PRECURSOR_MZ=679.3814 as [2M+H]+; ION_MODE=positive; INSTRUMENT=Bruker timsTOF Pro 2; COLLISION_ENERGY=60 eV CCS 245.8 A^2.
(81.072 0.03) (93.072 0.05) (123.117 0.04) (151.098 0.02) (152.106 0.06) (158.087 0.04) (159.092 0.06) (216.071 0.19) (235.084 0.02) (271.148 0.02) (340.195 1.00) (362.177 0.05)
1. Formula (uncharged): C18H29NO3S
2. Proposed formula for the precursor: C36H59N2O6S2+
3. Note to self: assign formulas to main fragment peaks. 340.195 C18H30NO3S+, 152.106 C9H14NO+, 93.072 C7H9+
4. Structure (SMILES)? O=C(C(C1CCC1)C1CCC1)N1CCCC2(CCS(=O)(=O)C2)C1
